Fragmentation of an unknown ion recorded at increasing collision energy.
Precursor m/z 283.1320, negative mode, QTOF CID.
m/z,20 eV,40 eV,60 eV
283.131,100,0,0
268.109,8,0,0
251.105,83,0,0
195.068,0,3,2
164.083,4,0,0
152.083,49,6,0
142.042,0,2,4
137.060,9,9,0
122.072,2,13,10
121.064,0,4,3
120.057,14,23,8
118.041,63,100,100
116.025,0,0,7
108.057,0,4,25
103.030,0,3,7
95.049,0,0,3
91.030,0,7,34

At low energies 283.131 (C14H15N6O-) dominates the spectrum; 118.041 (C6H4N3-) does so at high energies.
Question: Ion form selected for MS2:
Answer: [M-H]-
Question: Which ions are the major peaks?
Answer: 251.105 C13H11N6-, 152.083 C7H10N3O-, 122.072 C6H8N3-, 120.057 C6H6N3-, 118.041 C6H4N3-, 108.057 C5H6N3-, 91.030 C5H3N2-
Question: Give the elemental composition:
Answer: C14H16N6O
Question: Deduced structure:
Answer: COC1CC(c2nc(C)n[nH]2)N(c2ccc(C#N)nc2)C1
